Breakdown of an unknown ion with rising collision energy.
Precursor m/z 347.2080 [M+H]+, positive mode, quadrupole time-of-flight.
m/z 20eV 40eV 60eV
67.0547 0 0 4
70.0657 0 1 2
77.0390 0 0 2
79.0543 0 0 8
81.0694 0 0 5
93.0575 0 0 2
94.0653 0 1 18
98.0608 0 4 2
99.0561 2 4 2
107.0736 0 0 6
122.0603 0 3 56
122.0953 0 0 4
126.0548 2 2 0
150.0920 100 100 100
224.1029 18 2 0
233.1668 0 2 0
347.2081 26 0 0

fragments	224.1029 C10H14N3O3+, 150.0920 C9H12NO+, 122.0603 C7H8NO+, 94.0653 C6H8N+
formula	C18H26N4O3
smiles	CCn1c(C)cc(C(=O)N(C)C2COCC2Oc2cnn(C)c2)c1C
